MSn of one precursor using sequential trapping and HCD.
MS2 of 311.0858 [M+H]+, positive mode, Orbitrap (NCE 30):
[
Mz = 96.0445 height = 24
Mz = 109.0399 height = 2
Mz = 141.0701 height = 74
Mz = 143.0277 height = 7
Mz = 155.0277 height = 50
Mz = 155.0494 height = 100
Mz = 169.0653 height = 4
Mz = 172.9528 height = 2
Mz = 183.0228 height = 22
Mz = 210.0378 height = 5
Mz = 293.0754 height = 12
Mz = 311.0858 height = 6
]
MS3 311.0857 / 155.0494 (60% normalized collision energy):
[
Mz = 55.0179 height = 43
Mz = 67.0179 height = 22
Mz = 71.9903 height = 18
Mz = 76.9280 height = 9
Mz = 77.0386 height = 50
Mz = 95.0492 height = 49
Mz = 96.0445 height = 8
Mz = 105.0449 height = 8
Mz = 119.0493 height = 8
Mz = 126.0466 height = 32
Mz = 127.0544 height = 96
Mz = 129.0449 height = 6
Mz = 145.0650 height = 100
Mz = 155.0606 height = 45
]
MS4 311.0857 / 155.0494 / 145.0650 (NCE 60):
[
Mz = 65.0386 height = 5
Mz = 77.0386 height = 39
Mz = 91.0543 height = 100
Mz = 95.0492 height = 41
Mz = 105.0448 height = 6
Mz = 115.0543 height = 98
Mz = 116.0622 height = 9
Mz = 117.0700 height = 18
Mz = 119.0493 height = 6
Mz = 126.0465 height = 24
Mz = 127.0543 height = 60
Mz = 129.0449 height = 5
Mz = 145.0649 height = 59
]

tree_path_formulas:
C17H15N2O2S+, minus C6H8N2OS gives C11H7O+
formula	C17H14N2O2S
class	Naphthalenes
smiles	Cc1cc(=O)nc(SCC(=O)c2cccc3ccccc23)[nH]1
